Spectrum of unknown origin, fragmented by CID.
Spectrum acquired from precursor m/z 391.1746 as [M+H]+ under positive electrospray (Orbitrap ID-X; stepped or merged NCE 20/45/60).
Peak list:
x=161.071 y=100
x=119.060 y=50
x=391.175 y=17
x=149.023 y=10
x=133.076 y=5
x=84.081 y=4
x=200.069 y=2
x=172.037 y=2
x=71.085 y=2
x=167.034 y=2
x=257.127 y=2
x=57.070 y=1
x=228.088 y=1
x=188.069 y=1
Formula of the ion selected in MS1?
C20H22F3N4O+
What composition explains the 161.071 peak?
C9H9N2O+
What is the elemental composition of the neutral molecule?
C20H21F3N4O
What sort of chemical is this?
Diazinanes / Piperazines
Connectivity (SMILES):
c12ccccc1[nH]c(=O)n2CCN1CCN(c2cccc(C(F)(F)F)c2)CC1
Molecule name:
Flibanserin
